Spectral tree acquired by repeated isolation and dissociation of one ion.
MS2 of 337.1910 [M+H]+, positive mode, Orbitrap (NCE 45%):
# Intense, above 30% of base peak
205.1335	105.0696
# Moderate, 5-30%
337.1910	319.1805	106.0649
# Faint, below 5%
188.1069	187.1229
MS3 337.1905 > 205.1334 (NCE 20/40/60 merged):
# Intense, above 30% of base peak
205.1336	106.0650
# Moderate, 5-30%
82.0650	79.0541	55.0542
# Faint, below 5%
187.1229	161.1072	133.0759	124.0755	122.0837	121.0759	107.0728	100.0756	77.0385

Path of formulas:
C21H25N2O2+ -(C9H8O)-> C12H17N2O+
{"formula": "C21H24N2O2", "smiles": "Cc1cccc(CC(=O)Nc2ccc(C)c(N3CCCCC3=O)c2)c1"}
